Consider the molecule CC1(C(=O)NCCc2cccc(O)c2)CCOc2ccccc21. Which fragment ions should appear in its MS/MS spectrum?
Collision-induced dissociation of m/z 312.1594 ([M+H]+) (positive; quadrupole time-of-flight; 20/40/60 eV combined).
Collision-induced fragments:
312.161|17.5 C19H22NO3+;147.082|100.0 C10H11O+;121.066|3.4 C8H9O+;119.086|6.6 C9H11+;107.050|3.4 C7H7O+;103.055|2.4 C8H7+;91.055|38.9 C7H7+;77.039|2.9 C6H5+
